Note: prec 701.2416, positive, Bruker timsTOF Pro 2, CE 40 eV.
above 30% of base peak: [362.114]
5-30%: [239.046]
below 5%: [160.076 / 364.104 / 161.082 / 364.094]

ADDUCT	[2M+Na]+
NEUTRAL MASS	339.1253
FORMULA	C15H21N3O4S
RDBE	7
GROUPS	sulfonamide, pyrrolidine, furan
SMILES	Cc1noc(C)c1C(C)NS(=O)(=O)N1CCCC1c1ccco1
